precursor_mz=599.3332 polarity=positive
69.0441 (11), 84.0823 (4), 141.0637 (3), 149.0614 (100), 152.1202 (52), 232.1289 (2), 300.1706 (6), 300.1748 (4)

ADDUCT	[2M+H]+
FORMULA	C17H21N3O2
DIAGNOSTIC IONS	84.0823 = tetrahydropyridinium (piperidine type)
SMILES	CCc1ccc(C(=O)N2CCC(n3ccnc3)CC2)c(O)c1
INSTRUMENT	Bruker timsTOF Pro 2
COLLISION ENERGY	60 eV
